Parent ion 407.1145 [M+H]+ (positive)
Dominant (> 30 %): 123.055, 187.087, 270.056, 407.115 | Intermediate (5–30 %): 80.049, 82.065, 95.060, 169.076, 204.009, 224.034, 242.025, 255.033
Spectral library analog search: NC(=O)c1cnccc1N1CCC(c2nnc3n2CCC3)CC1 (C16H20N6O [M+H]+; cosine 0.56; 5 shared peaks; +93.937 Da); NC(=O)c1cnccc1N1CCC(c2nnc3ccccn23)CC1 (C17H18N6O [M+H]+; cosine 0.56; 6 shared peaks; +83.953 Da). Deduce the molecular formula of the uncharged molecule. C19H17F3N4OS. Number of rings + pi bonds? 12. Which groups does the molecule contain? amide; benzene ring; pyridine; piperidine; thiazole; trifluoromethyl. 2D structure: NC(=O)c1cnccc1N1CCC(c2nc3cc(C(F)(F)F)ccc3s2)CC1. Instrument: Orbitrap ID-X. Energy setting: merged NCE 20/60.
